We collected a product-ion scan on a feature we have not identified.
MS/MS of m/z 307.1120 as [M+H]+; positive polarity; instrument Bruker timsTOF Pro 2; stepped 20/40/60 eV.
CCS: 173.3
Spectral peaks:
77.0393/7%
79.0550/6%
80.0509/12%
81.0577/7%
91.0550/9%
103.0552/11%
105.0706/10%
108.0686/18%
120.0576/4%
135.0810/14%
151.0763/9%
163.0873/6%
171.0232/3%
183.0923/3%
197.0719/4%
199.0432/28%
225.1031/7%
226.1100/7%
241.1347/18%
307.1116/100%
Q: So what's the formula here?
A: C15H18N2O3S
Q: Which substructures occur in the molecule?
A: methoxy; aniline nitrogen; sulfonamide; benzene ring; pyridine
Q: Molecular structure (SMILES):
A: CCc1ccc(OC)c(S(=O)(=O)Nc2cc(C)ccn2)c1
